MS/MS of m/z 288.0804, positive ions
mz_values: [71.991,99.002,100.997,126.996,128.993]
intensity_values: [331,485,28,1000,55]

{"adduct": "[M+H]+", "candidate_formulas": "C14H13N3O2S (+1.0 ppm), C22H9N (-1.3 ppm), C9H16F3N3S2 (-2.3 ppm), C12H18NO3PS (-4.8 ppm), C6H18ClN7S2 (-7.8 ppm); 41 CHNOPSFCl formulas within 10 ppm", "formula": "C14H13N3O2S", "smiles": "CC(=O)Nc1nc(C(=O)N2CCc3ccccc32)cs1", "instrument": "Bruker timsTOF Pro 2", "collision_energy": "60 eV", "ccs": "160.9"}
